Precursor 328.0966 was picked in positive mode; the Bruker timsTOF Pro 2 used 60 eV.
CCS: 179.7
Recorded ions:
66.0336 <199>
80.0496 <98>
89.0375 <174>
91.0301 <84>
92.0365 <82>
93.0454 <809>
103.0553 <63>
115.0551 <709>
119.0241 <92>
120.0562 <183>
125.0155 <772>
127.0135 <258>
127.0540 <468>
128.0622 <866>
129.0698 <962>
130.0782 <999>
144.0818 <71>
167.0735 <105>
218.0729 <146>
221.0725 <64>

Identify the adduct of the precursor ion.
[M+H]+
Suggest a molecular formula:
C16H14ClN5O
Substructures:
amide; benzene ring; pyridine; pyrrolidine; aryl chloride
Structure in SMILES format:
O=C(c1ccc2nnnn2c1)N1CCC(c2cccc(Cl)c2)C1
